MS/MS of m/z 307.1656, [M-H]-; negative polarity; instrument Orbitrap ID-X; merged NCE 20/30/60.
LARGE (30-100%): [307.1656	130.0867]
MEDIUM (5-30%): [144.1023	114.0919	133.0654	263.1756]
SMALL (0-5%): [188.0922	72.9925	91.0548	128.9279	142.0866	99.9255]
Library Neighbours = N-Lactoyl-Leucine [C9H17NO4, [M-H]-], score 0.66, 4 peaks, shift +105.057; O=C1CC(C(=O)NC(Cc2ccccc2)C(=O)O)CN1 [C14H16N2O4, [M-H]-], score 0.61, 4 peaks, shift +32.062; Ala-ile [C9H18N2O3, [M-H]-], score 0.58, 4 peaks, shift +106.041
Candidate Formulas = C11H25ClN6O2 (+0.4 ppm), C16H24N2O4 (-2.4 ppm), C9H24N8O2S (-4.6 ppm); 10 CHNOPSFCl formulas within 5 ppm
Formula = C16H24N2O4
Fragments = 263.1756 C15H23N2O2-, 144.1023 C7H14NO2-, 133.0654 C9H9O-, 130.0867 C6H12NO2-, 114.0919 C6H12NO-
Smiles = CC(C)CC(NC(=O)C(O)C(N)Cc1ccccc1)C(=O)O
Name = Bestatin
Reported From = Streptomyces olivoreticuli, Streptomyces abikoensis
